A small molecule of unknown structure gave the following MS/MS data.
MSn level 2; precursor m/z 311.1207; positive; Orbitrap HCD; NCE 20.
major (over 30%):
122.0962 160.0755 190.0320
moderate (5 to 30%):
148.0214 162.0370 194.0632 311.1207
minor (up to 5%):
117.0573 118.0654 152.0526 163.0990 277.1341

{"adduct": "[M+H]+", "formula": "C18H18N2OS", "smiles": "Cc1cc(C)cc(NC(=O)CSc2c[nH]c3ccccc23)c1", "name": "N-(3,5-dimethylphenyl)-2-(1H-indol-3-ylsulfanyl)acetamide"}
